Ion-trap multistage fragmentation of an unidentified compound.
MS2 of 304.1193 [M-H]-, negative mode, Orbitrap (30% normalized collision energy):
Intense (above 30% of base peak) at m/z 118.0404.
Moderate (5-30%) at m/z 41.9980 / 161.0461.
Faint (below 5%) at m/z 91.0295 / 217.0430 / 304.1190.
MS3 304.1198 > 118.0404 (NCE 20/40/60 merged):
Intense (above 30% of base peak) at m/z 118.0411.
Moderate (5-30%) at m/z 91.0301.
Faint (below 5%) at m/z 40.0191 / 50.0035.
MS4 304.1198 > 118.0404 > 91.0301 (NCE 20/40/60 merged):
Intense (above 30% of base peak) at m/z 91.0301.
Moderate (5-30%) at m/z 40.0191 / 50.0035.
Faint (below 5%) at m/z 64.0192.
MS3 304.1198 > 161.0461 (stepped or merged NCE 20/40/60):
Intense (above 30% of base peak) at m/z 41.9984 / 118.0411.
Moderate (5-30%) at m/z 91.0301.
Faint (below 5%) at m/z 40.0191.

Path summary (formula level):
C17H14N5O- -(C11H10N2O)-> C6H4N3- -(CHN)-> C5H3N2-
C17H14N5O- -(C10H9N)-> C7H5N4O-
FORMULA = C17H15N5O
SMILES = C(Cc1c[nH]c2ccccc12)NC(=O)c1ccc2nccn2n1
